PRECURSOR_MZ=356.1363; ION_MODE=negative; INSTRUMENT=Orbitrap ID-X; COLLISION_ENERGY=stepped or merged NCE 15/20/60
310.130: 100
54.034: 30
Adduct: [M+HCOO]-
Neutral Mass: 311.1382
Formula: C16H17N5O2
Smiles: COc1ccc(-c2cc(C(=O)Nc3cnn(C)c3)n(C)n2)cc1
Name: 3-(4-methoxyphenyl)-1-methyl-N-(1-methyl-1H-pyrazol-4-yl)-1H-pyrazole-5-carboxamide
